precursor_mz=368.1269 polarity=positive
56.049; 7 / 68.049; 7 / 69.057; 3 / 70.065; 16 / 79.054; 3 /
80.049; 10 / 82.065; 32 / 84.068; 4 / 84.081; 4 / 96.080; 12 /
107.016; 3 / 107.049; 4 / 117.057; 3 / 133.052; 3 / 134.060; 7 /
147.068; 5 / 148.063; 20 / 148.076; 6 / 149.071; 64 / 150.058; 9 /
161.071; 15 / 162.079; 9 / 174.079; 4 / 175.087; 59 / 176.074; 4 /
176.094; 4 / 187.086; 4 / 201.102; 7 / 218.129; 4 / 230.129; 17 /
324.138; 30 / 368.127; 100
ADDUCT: [M+H]+
NEUTRAL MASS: 367.1202
FORMULA: C16H21N3O5S
GROUPS: carboxylic acid, sulfone, tertiary amine, benzene ring, piperazine
SMILES: c12ccc(C)cc1nc(N1CCN(CCS(=O)(=O)CC(=O)O)CC1)o2
INSTRUMENT: Orbitrap ID-X
COLLISION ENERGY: stepped or merged NCE 20/45/60
